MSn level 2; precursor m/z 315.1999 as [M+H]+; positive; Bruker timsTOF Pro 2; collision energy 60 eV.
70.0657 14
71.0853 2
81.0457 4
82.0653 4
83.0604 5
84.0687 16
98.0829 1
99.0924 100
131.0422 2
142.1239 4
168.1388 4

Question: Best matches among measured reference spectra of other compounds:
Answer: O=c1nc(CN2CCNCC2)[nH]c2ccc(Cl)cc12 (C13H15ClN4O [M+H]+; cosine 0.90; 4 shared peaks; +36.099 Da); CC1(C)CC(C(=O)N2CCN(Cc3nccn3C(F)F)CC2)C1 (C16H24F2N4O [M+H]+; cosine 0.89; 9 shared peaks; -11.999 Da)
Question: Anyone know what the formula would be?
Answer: C15H24F2N4O
Question: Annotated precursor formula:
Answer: C15H25F2N4O+
Question: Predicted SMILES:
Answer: n1ccn(C(F)F)c1CN1CCN(C(=O)CC(C)CC)CC1
Question: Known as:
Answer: 1-(4-{[1-(difluoromethyl)-1H-imidazol-2-yl]methyl}piperazin-1-yl)-3-methylpentan-1-one
